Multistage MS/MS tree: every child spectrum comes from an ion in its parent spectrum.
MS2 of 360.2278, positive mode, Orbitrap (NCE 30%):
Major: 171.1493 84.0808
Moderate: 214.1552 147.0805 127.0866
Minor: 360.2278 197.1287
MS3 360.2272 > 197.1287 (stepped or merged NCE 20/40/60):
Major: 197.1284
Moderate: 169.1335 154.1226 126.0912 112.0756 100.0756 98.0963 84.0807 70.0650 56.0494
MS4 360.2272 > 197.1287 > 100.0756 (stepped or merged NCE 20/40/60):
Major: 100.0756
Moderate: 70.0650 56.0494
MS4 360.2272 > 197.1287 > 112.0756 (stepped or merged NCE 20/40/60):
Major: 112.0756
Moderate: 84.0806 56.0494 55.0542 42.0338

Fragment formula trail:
C20H30N3O3+ -(C10H13NO)-> C10H17N2O2+ -(C5H7NO)-> C5H10NO+
C20H30N3O3+ -(C10H13NO)-> C10H17N2O2+ -(C4H7NO)-> C6H10NO+
Which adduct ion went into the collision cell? [M+H]+
What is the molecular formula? C20H29N3O3
What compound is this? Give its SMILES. COc1cccc2c1CCC2NC(=O)N1CCCC1CN1CCOCC1
